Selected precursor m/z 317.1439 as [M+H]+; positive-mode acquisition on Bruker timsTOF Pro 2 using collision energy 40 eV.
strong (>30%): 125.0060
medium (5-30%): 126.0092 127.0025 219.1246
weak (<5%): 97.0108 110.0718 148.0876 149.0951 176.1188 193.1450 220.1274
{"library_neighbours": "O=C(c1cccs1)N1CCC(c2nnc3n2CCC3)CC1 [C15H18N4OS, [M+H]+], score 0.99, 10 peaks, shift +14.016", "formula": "C16H20N4OS", "smiles": "Cc1ccc(C(=O)N2CCC(c3nnc4n3CCC4)CC2)s1", "name": "1-(5-methylthiophene-2-carbonyl)-4-{5H,6H,7H-pyrrolo[2,1-c][1,2,4]triazol-3-yl}piperidine"}
